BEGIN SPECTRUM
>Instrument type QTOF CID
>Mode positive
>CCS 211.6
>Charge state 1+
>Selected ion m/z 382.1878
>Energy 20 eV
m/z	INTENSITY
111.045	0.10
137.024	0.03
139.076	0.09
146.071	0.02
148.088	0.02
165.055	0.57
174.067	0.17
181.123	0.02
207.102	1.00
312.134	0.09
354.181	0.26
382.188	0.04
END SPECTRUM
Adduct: [M+H]+. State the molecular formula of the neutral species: C20H23N5O3. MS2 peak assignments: 207.102 C12H15O3+, 165.055 C9H9O3+, 139.076 C8H11O2+. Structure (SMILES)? c1c(-n2cnnn2)ccc(C)c1NC(=O)c1ccc(OCCC)c(OCC)c1.
